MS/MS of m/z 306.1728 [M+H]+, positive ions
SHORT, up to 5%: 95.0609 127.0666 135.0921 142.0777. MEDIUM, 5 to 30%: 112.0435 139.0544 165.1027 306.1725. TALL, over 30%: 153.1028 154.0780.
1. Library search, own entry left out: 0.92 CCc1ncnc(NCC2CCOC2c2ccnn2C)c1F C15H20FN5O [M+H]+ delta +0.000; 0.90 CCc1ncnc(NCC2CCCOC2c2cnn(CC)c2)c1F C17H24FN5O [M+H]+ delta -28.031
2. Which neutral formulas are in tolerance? C15H20FN5O (+1.1 ppm), C10H23N7O2S (+7.0 ppm), C15H25F2NOS (+9.9 ppm), C12H24FN5OS (-9.9 ppm); 18 CHNOPSFCl formulas within 10 ppm
3. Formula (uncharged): C15H20FN5O
4. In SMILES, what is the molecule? CCc1ncnc(NCC2CCOC2c2cnn(C)c2)c1F
5. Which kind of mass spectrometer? Bruker timsTOF Pro 2
6. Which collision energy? stepped 20/40/60 eV
7. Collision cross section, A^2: 170.0
